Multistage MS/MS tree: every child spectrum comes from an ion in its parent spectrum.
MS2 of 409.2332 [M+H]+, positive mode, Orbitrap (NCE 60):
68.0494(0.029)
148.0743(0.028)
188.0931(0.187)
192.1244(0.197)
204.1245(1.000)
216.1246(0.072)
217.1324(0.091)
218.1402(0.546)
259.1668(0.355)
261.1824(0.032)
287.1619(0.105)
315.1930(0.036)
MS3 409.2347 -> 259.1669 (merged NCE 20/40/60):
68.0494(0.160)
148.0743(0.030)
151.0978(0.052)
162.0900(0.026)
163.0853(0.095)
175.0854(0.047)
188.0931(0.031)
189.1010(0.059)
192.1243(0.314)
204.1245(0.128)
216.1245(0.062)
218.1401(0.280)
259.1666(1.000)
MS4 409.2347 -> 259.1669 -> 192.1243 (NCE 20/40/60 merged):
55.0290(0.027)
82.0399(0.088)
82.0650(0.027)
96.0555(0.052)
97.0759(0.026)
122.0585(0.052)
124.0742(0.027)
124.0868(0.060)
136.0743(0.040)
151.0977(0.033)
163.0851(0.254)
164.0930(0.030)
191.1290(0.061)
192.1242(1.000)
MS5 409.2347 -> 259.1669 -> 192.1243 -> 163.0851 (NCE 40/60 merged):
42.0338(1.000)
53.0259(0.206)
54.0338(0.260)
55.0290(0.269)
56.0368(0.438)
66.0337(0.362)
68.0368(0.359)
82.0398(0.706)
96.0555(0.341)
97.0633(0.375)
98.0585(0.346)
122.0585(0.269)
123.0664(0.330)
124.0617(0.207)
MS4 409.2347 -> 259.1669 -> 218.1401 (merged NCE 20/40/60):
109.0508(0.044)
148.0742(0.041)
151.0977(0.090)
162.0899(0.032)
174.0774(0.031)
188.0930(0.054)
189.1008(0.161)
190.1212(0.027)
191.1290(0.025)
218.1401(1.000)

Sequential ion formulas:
C22H29N6O2+ -(C9H10O2)-> C13H19N6+ -(C4H5N)-> C9H14N5+ -(C2H5)-> C7H9N5+
C22H29N6O2+ -(C9H10O2)-> C13H19N6+ -(C2H3N)-> C11H16N5+
1. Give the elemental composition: C22H28N6O2
2. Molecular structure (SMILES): c1ccccc1OC(C)C(=O)N1CCN(c2cc(CCC)n3c(C)nnc3n2)CC1
3. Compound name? 1-(4-{3-METHYL-5-PROPYL-[1,2,4]TRIAZOLO[4,3-A]PYRIMIDIN-7-YL}PIPERAZIN-1-YL)-2-PHENOXYPROPAN-1-ONE
